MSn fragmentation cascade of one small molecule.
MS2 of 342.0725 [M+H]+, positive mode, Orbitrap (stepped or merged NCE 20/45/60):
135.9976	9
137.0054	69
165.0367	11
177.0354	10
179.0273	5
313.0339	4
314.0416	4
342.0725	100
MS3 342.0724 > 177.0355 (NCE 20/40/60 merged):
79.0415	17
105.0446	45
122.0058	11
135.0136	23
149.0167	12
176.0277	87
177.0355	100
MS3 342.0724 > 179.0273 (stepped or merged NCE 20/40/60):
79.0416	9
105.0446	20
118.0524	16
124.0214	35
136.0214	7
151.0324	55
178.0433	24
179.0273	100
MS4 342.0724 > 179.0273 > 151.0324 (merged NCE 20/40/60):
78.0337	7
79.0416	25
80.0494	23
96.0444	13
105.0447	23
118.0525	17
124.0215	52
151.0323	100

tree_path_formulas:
C17H16N3OS2+ -(C9H9OS)-> C8H7N3S+
- what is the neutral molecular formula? C17H15N3OS2
- Proposed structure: CCSc1ccc(C(=O)Nc2nc(-c3cccnc3)cs2)cc1
